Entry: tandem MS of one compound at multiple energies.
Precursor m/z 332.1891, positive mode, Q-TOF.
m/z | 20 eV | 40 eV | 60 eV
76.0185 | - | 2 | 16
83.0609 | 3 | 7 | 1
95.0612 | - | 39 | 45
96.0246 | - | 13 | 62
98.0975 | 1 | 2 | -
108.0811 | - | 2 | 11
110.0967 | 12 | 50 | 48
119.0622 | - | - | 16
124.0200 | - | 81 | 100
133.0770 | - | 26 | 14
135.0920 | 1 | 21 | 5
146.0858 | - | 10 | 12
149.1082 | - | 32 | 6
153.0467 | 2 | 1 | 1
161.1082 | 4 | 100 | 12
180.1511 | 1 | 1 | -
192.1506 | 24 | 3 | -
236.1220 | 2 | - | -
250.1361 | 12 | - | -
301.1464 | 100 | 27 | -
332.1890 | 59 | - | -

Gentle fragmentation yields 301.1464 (C16H18FN4O+) as the main ion, while stronger fragmentation makes 124.0200 (C6H3FNO+) the main ion.
Q: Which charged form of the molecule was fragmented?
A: [M+H]+
Q: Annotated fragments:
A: 301.1464 C16H18FN4O+; 250.1361 C13H17FN3O+; 135.0920 C8H11N2+; 124.0200 C6H3FNO+; 110.0967 C7H12N+; 108.0811 C7H10N+; 96.0246 C5H3FN+; 76.0185 C5H2N+
Q: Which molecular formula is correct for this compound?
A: C17H22FN5O
Q: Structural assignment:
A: CN1CCCC(CNC(=O)c2ccncc2F)C1c1ccnn1C
Q: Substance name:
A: 3-fluoro-N-{[(2R,3S)-1-methyl-2-(1-methyl-1H-pyrazol-5-yl)piperidin-3-yl]methyl}pyridine-4-carboxamide
